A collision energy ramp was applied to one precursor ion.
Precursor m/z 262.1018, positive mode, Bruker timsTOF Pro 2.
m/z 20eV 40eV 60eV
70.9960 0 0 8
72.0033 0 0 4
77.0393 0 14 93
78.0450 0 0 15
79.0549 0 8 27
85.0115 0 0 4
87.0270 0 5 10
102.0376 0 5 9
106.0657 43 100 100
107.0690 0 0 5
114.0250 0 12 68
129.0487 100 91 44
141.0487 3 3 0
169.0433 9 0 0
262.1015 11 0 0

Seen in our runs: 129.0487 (C5H9N2S+) tops the low-energy scan, 106.0657 (C7H8N+) tops the high-energy scan.
What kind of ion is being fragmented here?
[M+H]+
Label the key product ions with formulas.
129.0487 C5H9N2S+, 114.0250 C4H6N2S+, 106.0657 C7H8N+, 79.0549 C6H7+, 77.0393 C6H5+
Which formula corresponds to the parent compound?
C13H15N3OS
Assigned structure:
CCc1csc(NC(=O)CNc2ccccc2)n1
